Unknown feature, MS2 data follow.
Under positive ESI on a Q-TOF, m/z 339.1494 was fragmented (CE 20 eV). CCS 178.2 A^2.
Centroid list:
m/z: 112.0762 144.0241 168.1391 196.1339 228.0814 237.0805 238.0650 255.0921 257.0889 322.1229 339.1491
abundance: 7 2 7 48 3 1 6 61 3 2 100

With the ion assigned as [M+H]+, the free molecule has mass 339.1494 - 1.0073 = 338.1421.
Mass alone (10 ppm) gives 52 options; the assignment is C15H22N4O3S, error +2.5 ppm, RDBE 7.
So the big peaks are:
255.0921 C10H15N4O2S+, loss of C5H8O
238.0650 C10H12N3O2S+, loss of C5H11NO
196.1339 C11H18NO2+, loss of C4H5N3OS
168.1391 C10H18NO+, loss of C5H5N3O2S
112.0762 C6H10NO+, loss of C9H13N3O2S
Interpreted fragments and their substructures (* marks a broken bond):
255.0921 *N1CCCC(C(=O)Nc2ncc(C(N)=O)s2)C1
196.1339 *C(=O)C1CCCN(C(=O)C(C)(C)C)C1
168.1391 *C1CCCN(C(=O)C(C)(C)C)C1
On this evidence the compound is N-(5-carbamoyl-1,3-thiazol-2-yl)-1-(2,2-dimethylpropanoyl)piperidine-3-carboxamide (C15H22N4O3S), SMILES CC(C)(C)C(=O)N1CCCC(C(=O)Nc2ncc(C(N)=O)s2)C1.
